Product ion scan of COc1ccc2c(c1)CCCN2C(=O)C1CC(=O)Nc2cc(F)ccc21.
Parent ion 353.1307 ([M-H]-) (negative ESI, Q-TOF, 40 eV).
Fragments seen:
132.0436, 27; 134.0417, 37; 146.0611, 104; 147.0685, 1000; 149.0255, 20; 149.0407, 22; 162.0356, 691; 162.0925, 31; 164.0539, 24; 188.0728, 22; 190.0331, 84
